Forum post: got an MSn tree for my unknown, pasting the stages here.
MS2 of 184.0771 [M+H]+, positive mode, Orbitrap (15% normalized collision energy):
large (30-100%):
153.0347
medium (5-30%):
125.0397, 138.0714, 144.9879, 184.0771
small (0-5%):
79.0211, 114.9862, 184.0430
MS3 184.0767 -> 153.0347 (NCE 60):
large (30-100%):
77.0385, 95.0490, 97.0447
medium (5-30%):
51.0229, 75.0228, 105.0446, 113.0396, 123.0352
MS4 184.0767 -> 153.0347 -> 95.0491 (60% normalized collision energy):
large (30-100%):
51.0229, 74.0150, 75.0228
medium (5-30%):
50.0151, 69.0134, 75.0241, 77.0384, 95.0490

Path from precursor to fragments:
C9H11FNO2+ -(CH5N)-> C8H6FO2+
- Composition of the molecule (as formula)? C9H10FNO2
- Structure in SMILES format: CNC(C(=O)O)c1ccc(F)cc1
